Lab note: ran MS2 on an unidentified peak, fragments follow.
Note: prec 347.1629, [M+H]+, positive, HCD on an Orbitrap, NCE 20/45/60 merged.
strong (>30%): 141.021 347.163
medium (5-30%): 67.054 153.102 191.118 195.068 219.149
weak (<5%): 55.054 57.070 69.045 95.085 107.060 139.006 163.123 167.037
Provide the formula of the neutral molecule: C18H23ClN4O. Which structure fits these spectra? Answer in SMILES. CC(C)(C)c1ccc(=O)n(C2CCN(c3ccncc3Cl)CC2)n1.
